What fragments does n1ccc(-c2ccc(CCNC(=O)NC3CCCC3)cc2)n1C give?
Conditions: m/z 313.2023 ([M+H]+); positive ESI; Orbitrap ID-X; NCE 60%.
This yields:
Mz: 91.0538 | int: 11.1 | label: C7H7+
Mz: 105.0697 | int: 11.0 | label: C8H9+
Mz: 121.0644 | int: 11.3
Mz: 123.0548 | int: 8.8
Mz: 130.0650 | int: 9.3 | label: C9H8N+
Mz: 133.0885 | int: 10.4
Mz: 143.0728 | int: 12.0
Mz: 144.0806 | int: 31.7
Mz: 148.1116 | int: 10.0
Mz: 157.0757 | int: 11.4 | label: C10H9N2+
Mz: 158.0963 | int: 15.5
Mz: 166.0973 | int: 43.7
Mz: 172.0994 | int: 60.3 | label: C11H12N2+
Mz: 185.1073 | int: 100.0 | label: C12H13N2+
Mz: 202.1338 | int: 13.7 | label: C12H16N3+
Mz: 228.1133 | int: 98.7 | label: C13H14N3O+
